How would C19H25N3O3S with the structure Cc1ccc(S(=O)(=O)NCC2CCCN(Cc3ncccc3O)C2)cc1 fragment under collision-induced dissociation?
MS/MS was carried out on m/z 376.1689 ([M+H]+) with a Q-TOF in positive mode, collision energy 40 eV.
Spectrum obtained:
Mz <- c(80.051, 91.055, 98.097, 108.045, 111.092, 155.017, 269.133, 281.133)
height <- c(7, 3, 19, 38, 4, 6, 100, 7)
label <- c("C5H6N+", "C7H7+", "C6H12N+", "C6H6NO+", "C6H11N2+", "C7H7O2S+", "C13H21N2O2S+", "C14H21N2O2S+")
Ion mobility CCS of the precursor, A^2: 187.7
